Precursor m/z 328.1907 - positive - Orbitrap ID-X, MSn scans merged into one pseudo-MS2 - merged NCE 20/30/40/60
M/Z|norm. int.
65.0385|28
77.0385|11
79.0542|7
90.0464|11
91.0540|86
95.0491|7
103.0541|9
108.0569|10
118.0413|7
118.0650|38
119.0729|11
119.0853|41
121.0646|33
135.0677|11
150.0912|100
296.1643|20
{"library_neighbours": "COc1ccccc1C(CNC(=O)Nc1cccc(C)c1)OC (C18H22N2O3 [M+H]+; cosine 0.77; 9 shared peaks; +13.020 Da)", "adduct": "[M+H]+", "formula": "C20H25NO3", "precursor_ion": "C20H26NO3+", "fragments": "296.1643 C19H22NO2+; 150.0912 C9H12NO+; 121.0646 C8H9O+; 119.0853 C9H11+; 118.0650 C8H8N+; 91.0540 C7H7+; 90.0464 C7H6+; 65.0385 C5H5+", "diagnostic_ions": "91.0540 = benzyl/tropylium, 77.0385 = phenyl", "groups": "amide, methoxy, benzene ring", "smiles": "CCC(C(=O)NCC(OC)c1ccccc1OC)c1ccccc1"}
